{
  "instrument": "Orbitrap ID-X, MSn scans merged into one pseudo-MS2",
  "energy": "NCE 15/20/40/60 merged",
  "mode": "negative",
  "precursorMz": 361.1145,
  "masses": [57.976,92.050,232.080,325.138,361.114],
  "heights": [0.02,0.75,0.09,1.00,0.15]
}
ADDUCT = [M+Cl]-
FORMULA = C19H22N2OS
SMILES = S=C(NCC1(c2ccccc2)CCOCC1)Nc1ccccc1
